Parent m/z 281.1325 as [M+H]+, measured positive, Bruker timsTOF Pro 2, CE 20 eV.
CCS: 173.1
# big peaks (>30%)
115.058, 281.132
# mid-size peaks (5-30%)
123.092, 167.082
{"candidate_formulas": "C14H20N2O2S (+2.4 ppm), C9H15F3N6O (-2.6 ppm), C11H18F6O (-3.4 ppm), C9H21ClN6S (+5.5 ppm); 23 CHNOPSFCl formulas within 10 ppm", "formula": "C14H20N2O2S", "name": "(thian-4-yl)methyl 2-(dimethylamino)pyridine-4-carboxylate", "smiles": "CN(C)c1cc(C(=O)OCC2CCSCC2)ccn1"}
